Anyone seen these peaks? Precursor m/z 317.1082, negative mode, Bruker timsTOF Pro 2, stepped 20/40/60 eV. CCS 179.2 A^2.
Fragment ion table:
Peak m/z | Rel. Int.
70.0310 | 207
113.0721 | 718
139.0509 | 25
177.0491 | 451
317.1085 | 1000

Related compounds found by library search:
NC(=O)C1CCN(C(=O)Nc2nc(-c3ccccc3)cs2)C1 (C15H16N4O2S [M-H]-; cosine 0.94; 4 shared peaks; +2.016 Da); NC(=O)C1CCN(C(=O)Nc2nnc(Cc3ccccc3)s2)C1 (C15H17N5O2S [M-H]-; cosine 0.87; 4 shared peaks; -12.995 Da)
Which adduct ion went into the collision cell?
[M-H]-
Neutral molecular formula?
C15H18N4O2S
SMILES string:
CCc1ccc2nc(NC(=O)N3CCC(C(N)=O)C3)sc2c1
